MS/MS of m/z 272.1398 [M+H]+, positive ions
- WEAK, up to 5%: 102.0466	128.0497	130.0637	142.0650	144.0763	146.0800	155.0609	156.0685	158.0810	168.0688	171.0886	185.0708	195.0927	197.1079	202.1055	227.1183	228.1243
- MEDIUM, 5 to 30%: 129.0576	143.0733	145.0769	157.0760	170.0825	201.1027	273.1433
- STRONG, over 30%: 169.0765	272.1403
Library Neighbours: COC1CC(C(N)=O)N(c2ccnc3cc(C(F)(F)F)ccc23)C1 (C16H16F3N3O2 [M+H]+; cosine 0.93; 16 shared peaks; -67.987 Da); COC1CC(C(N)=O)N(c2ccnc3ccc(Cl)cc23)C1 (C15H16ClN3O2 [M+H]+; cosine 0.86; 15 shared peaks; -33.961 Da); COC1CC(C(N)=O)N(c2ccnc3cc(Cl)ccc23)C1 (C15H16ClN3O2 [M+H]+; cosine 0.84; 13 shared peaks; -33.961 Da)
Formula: C15H17N3O2
Smiles: COC1CC(C(N)=O)N(c2ccnc3ccccc23)C1
Instrument: Bruker timsTOF Pro 2
Collision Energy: 20/40/60 eV combined
Ccs: 159.4
